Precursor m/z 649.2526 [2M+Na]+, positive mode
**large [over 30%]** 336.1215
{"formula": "C18H19NO4", "precursor_ion": "C36H38N2NaO8+", "fragments": "336.1215 C18H19NNaO4+", "instrument": "Bruker timsTOF Pro 2", "collision_energy": "40 eV", "ccs": "246.7"}
